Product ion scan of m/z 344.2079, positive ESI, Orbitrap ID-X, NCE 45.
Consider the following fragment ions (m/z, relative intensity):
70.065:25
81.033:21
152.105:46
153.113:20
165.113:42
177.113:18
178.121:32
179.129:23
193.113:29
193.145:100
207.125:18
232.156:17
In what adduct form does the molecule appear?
[M+H]+
Neutral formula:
C18H25N5O2
Substructure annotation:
amide, piperidine
Give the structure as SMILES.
Cc1noc(C)c1CCC(=O)N1CCC(c2nc(C3CC3)n[nH]2)CC1
Structure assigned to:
1-[4-(5-CYCLOPROPYL-4H-1,2,4-TRIAZOL-3-YL)PIPERIDIN-1-YL]-3-(3,5-DIMETHYL-1,2-OXAZOL-4-YL)PROPAN-1-ONE
